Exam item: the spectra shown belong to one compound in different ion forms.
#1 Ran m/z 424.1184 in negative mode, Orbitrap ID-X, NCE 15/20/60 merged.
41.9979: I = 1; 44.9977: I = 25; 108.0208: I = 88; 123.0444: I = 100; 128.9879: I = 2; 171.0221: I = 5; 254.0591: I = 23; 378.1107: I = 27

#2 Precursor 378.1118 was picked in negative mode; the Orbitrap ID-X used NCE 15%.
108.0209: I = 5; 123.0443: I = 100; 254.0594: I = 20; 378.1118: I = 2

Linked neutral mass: 379.1202 from 424.1184 as [M+HCOO]-, 379.1191 from 378.1118 as [M-H]-
Anyone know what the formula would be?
C17H21N3O5S
Assigned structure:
S(=O)(=O)(NCCOc1ccccc1OC)c1cc2n(c1)CCCNC2=O
